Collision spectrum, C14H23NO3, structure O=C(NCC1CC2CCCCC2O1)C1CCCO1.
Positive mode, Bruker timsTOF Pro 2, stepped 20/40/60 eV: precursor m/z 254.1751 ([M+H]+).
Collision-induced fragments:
254.176 100 <C14H24NO3+>
121.102 60 <C9H13+>
236.165 34 <C14H22NO2+>
71.050 34 <C4H7O+>
116.071 26 <C5H10NO2+>
138.128 26 <C9H16N+>
93.070 25 <C7H9+>
79.055 20 <C6H7+>
158.082 18 <C7H12NO3+>
77.040 14 <C6H5+>
156.139 10 <C9H18NO+>
139.112 9 <C9H15O+>
